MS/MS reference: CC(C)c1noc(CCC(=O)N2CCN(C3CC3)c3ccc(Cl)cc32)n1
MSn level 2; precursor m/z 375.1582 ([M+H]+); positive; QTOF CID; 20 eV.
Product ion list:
- S [above 30% of base peak]: 125.0351	167.0820	375.1589
- M [5-30%]: 209.0845	289.0745	291.0896
- W [below 5%]: 100.0399	207.0693	208.0765	277.0747
